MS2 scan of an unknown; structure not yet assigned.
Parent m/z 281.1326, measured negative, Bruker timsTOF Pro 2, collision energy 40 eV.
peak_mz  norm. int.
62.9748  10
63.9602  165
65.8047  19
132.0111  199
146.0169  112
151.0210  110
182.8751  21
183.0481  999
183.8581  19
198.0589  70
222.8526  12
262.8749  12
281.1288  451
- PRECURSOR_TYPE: [M-H]-
- Enter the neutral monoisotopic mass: 282.1402
- what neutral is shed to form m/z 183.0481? C5H10N2
- What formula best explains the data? C14H22N2O2S
- Calc. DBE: 5
- Best-matching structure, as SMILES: CC(C)c1ccccc1S(=O)(=O)NC(CN)C1CC1
